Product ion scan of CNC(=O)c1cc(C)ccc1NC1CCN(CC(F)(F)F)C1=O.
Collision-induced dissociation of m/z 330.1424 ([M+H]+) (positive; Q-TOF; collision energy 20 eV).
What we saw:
ions = [
    (144.081, 5),
    (164.032, 4),
    (271.106, 56),
    (273.118, 3),
    (281.090, 5),
    (299.101, 100),
    (330.143, 13)
]
CCS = 171.3
